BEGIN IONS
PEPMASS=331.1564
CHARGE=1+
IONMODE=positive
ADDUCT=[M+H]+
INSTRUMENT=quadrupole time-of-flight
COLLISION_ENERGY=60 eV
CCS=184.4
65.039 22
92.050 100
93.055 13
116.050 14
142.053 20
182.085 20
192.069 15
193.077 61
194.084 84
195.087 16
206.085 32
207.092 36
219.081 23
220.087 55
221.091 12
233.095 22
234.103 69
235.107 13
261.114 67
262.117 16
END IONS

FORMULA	C20H18N4O
SMILES	CC(C)n1c(-c2ccc(Oc3cnccn3)cc2)nc2ccccc21
